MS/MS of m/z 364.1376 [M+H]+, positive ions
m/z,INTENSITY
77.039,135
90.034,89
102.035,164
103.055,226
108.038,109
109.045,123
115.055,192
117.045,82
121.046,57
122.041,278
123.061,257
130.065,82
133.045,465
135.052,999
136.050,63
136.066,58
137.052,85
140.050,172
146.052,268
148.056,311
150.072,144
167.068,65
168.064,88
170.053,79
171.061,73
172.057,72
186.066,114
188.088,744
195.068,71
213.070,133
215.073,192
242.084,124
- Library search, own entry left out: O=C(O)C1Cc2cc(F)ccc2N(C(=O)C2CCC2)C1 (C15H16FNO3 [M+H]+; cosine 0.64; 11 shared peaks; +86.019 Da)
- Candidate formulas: C20H15F2N5 (+2.1 ppm), C19H20ClF2N3 (-2.9 ppm), C16H21ClF3N3O (-6.1 ppm), C12H22F4N3O3P (-8.7 ppm), C12H23ClN7O2P (-10.0 ppm); 87 CHNOPSFCl formulas within 10 ppm
- Chemical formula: C20H15F2N5
- Identify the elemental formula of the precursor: C20H16F2N5+
- Product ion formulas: 148.056 C9H7FN+; 133.045 C9H6F+; 122.041 C7H5FN+
- Peaks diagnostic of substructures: 109.045 = fluorobenzyl, 77.039 = phenyl
- Sum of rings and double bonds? 15
- Top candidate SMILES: Fc1ccccc1-c1nnc2ccc(N3CCc4c(F)cccc4C3)nn12
- Identified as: 5-fluoro-2-[3-(2-fluorophenyl)-[1,2,4]triazolo[4,3-b]pyridazin-6-yl]-1,2,3,4-tetrahydroisoquinoline
- MS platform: Bruker timsTOF Pro 2
- Collision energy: 60 eV
- Collision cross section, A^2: 182.9
